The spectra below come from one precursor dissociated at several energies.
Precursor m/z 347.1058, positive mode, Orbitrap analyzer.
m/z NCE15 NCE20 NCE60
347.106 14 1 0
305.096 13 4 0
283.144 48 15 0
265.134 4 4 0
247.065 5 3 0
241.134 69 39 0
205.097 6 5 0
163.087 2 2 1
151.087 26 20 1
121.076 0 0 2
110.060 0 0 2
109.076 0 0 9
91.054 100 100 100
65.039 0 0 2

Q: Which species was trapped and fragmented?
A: [M+H]+
Q: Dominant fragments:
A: 305.096 C15H17N2O3S+, 151.087 C8H11N2O+, 91.054 C7H7+
Q: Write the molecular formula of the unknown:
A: C17H18N2O4S
Q: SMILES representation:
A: CC(=O)Nc1cccc(NC(=O)CS(=O)(=O)Cc2ccccc2)c1
Q: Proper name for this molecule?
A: N-[3-(acetylamino)phenyl]-2-(benzylsulfonyl)acetamide
